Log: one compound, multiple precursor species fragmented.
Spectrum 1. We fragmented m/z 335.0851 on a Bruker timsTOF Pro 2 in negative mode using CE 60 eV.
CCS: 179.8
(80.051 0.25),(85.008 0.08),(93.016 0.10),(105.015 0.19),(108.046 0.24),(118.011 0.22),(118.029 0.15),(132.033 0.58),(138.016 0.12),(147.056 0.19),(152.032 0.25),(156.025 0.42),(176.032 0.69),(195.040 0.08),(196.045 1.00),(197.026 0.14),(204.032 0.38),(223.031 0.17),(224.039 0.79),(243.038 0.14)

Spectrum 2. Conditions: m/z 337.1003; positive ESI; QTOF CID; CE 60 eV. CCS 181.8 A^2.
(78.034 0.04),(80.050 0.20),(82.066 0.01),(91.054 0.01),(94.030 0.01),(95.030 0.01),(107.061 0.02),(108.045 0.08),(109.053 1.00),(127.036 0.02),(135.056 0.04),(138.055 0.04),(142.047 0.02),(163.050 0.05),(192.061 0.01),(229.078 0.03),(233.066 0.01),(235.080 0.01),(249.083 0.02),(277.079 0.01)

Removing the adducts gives 336.0924 from 335.0851 as [M-H]-; 336.0930 from 337.1003 as [M+H]+.
- Formula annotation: C16H14F2N2O4
- Can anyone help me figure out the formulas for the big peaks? from the [M-H]- precursor, 204.032 C10H6NO4-, 152.032 C8H4F2N-, 132.033 C7H4N2O-, 108.046 C6H6NO-, 80.051 C5H6N-
- Propose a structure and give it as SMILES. COC(=O)C(NC(=O)c1ccn(C)c(=O)c1)c1cc(F)ccc1F
- Which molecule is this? methyl 2-(2,5-difluorophenyl)-2-[(1-methyl-2-oxo-1,2-dihydropyridin-4-yl)formamido]acetate
